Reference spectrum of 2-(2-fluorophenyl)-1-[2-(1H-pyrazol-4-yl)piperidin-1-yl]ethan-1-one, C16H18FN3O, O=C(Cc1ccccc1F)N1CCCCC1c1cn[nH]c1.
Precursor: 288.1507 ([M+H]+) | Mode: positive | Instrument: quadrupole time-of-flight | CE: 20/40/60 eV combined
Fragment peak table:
80.0497=12% [C5H6N+] / 81.0450=38% [C4H5N2+] / 83.0293=7% / 84.0811=87% [C5H10N+] / 93.0575=3% [C6H7N+] / 107.0610=17% / 108.0813=5% [C7H10N+] / 109.0454=83% [C7H6F+] / 119.0610=3% / 120.0688=2% / 123.0921=9% [C7H11N2+] / 135.0923=95% / 152.1187=100% [C8H14N3+] / 154.0671=3% [C8H9FNO+] / 220.1137=45% [C13H15FNO+] / 288.1513=13% [C16H19FN3O+]
